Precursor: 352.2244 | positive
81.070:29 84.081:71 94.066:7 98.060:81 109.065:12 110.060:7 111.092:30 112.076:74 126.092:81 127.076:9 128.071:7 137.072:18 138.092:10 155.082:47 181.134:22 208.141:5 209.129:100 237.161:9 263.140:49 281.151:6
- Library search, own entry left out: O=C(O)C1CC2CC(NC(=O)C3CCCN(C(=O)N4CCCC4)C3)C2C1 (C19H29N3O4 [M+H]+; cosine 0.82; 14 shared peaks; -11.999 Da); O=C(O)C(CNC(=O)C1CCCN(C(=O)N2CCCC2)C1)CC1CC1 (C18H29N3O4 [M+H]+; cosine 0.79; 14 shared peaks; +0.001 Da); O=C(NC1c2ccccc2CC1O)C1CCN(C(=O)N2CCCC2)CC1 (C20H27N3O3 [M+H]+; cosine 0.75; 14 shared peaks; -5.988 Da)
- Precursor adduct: [M+H]+
- Monoisotopic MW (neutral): 351.2158
- Proposed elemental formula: C18H29N3O4
- Unsaturation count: 6
- Candidate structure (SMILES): O=C(O)C1CCC(NC(=O)C2CCCN(C(=O)N3CCCC3)C2)CC1
- MS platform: Bruker timsTOF Pro 2
- Energy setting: 40 eV
